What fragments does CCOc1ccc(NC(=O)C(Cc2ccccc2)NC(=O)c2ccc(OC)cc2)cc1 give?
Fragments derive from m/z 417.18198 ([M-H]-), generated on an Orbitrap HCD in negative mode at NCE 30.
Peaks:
1) 41.99794 0.07
2) 107.03674 0.24
3) 150.05503 0.48
4) 237.07822 1.00
5) 265.07400 0.07
6) 266.11716 0.72
